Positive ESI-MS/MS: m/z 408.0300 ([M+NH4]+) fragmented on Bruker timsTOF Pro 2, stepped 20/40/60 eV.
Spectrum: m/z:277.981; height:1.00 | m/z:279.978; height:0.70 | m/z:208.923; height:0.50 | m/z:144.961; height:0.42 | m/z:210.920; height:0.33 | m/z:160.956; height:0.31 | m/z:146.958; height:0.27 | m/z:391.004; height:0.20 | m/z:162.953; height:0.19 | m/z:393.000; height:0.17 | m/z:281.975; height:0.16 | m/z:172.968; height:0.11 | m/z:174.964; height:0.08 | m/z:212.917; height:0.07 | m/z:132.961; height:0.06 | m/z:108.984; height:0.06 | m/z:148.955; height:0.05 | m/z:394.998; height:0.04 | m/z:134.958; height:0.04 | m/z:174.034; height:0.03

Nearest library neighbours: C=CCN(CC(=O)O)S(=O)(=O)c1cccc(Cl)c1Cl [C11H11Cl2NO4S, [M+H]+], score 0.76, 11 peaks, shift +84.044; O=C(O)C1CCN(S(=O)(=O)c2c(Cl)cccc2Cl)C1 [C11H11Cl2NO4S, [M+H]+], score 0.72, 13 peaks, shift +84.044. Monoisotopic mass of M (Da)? 389.9956. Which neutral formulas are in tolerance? C13H12Cl2N4O4S (+1.4 ppm), C13H2F3N8O2P (-7.4 ppm), C17H6N6O2S2 (-8.2 ppm), C9H14Cl2FN6O2PS (-9.2 ppm); 228 CHNOPSFCl formulas within 10 ppm. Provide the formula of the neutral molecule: C13H12Cl2N4O4S. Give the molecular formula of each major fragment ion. 391.004 C13H13Cl2N4O4S+; 277.981 C10H10Cl2NO2S+; 208.923 C6H3Cl2O2S+; 144.961 C6H3Cl2+; 108.984 C6H2Cl+. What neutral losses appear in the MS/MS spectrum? H3N (ammonia from the adduct) to 391.004. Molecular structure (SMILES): NC(=O)c1noc(C2CCCN2S(=O)(=O)c2c(Cl)cccc2Cl)n1.
